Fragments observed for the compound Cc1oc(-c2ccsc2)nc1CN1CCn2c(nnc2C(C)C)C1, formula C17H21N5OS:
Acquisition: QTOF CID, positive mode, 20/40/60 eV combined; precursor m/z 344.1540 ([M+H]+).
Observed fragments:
{"peak_list": {"110.0060": 84,"151.0981": [5, "C7H11N4+"],"165.1138": [10, "C8H13N4+"],"166.1215": 16,"167.1296": [53, "C8H15N4+"],"178.0327": [90, "C9H8NOS+"],"180.0352": 8,"344.1542": [100, "C17H22N5OS+"]}}
